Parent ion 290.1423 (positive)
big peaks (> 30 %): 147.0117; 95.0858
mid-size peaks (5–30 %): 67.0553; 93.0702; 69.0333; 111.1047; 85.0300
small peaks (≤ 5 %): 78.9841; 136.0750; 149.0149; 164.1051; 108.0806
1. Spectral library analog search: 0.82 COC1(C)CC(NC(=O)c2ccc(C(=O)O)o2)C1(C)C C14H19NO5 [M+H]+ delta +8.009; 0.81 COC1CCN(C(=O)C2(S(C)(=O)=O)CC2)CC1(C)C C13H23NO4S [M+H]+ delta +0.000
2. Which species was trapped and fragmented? [M+H]+
3. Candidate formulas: C11H17F2N5O2 (0.0 ppm), C13H23NO4S (+0.8 ppm), C16H20ClN3 (+1.6 ppm), C9H22F2N3O3P (-5.7 ppm), C9H16F5N5 (+8.4 ppm); 19 CHNOPSFCl formulas within 10 ppm
4. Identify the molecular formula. C13H23NO4S
5. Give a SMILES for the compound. COC1C(C)C(NC(=O)C2(S(C)(=O)=O)CC2)C1(C)C
6. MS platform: Bruker timsTOF Pro 2
7. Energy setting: 40 eV
8. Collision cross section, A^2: 165.5
